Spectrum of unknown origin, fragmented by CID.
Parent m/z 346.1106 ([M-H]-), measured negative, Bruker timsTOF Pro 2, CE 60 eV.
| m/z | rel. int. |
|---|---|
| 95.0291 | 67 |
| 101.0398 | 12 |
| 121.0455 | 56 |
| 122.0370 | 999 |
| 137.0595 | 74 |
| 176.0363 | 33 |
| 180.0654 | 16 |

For [M-H]- the neutral molecule weighs 346.1106 + 1.0073 = 347.1179.
Mass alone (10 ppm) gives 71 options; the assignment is C18H18FNO5, error +2.8 ppm, RDBE 10.
With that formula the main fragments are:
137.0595 C8H9O2-, loss of C10H8FNO3
122.0370 C7H6O2-, loss of C11H11FNO3
121.0455 C8H6F-, loss of C10H11NO5
95.0291 C6H4F-, loss of C12H13NO5
Substructure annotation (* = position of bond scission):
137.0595 *c1cc(OC)cc(OC)c1
121.0455 *CC(*)c1ccc(F)cc1
95.0291 *c1ccc(F)cc1
Final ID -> COc1cc(OC)cc(C(=O)NC(CC(=O)O)c2ccc(F)cc2)c1 | C18H18FNO5
